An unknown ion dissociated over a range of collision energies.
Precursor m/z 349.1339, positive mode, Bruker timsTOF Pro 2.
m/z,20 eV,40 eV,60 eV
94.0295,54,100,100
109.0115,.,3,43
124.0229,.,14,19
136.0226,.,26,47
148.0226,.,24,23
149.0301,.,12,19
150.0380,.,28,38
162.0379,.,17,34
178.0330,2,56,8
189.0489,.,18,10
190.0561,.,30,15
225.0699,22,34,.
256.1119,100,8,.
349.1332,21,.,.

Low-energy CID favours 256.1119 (C11H18N3O2S+), whereas high-energy CID favours 94.0295 (C5H4NO+).
Adduct	[M+H]+
Fragments	256.1119 C11H18N3O2S+, 225.0699 C10H13N2O2S+, 190.0561 C10H10N2S+, 189.0489 C10H9N2S+, 178.0330 C9H8NOS+, 162.0379 C9H8NS+, 150.0380 C8H8NS+, 149.0301 C8H7NS+
Formula	C16H20N4O3S
Smiles	CNS(=O)(=O)c1ccccc1N1CCN(C(=O)c2ccc[nH]2)CC1
Name	N-methyl-2-[4-(1H-pyrrole-2-carbonyl)piperazin-1-yl]benzene-1-sulfonamide
